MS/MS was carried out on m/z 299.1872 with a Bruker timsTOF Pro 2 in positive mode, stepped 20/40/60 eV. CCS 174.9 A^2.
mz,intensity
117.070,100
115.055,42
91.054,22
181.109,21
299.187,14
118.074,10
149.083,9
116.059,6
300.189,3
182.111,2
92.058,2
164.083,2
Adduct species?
[M+H]+
What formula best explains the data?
C17H22N4O
Elucidated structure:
COC1CC(c2nc(C)n[nH]2)N(CC=Cc2ccccc2)C1
